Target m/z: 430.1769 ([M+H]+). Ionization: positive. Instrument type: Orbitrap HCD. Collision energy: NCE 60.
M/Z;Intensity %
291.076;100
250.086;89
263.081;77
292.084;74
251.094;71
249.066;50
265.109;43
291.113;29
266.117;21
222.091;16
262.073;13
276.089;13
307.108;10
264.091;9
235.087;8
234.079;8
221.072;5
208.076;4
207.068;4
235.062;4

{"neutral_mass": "429.1689", "precursor_ion": "C25H24N3O4+", "fragments": "292.084 C17H12N2O3+; 291.113 C18H15N2O2+; 291.076 C17H11N2O3+; 266.117 C17H16NO2+; 265.109 C17H15NO2+; 263.081 C16H11N2O2+; 251.094 C16H13NO2+; 250.086 C16H12NO2+", "formula": "C25H23N3O4", "rdbe": "16", "groups": "amide; methoxy; benzene ring; pyridine; furan", "smiles": "COc1ccc(-c2cc(C(=O)NN=C(C)c3ccc(C)o3)c3ccccc3n2)c(OC)c1"}
